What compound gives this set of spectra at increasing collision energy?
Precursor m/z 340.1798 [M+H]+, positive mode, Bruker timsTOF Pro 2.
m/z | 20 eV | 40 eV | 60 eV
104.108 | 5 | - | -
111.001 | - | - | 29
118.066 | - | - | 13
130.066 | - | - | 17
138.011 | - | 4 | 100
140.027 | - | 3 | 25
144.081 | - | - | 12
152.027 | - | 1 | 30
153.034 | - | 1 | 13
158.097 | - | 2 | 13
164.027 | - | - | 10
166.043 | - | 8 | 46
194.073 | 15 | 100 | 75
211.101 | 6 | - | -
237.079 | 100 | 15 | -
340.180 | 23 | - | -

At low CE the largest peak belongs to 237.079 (C12H14ClN2O+); by high CE, 138.011 (C7H5ClN+) is largest.
Question: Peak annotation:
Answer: 237.079 C12H14ClN2O+, 194.073 C11H13ClN+, 166.043 C9H9ClN+, 158.097 C11H12N+, 152.027 C8H7ClN+, 144.081 C10H10N+, 140.027 C7H7ClN+, 138.011 C7H5ClN+
Question: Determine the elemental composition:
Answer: C17H26ClN3O2
Question: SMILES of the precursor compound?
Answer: CC(CO)C(C)NC(=O)NC1CCCN(c2ccccc2Cl)C1
